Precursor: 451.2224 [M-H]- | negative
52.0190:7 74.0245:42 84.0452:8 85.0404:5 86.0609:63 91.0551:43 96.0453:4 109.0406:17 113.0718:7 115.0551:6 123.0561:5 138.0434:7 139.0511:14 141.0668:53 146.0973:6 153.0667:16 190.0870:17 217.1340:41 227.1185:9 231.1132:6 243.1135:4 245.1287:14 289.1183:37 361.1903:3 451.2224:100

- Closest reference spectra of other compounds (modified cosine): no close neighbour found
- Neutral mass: 452.2311
- Formula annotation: C26H32N2O5
- Which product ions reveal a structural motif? 74.0245 = glycinate
- Structure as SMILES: CCOC(=O)C(CCc1ccccc1)NC(C)C(=O)N(CC(=O)O)C1Cc2ccccc2C1
- What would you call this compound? Delapril
- Which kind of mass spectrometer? Orbitrap ID-X, MSn scans merged into one pseudo-MS2
- CE: NCE 20/30/40/60 merged
